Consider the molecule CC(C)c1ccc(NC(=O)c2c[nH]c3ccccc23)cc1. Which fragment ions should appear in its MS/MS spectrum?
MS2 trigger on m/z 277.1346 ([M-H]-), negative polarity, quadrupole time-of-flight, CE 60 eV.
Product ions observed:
116.051 : 100
118.067 : 18
134.097 : 12
Ion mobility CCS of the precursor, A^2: 174.7
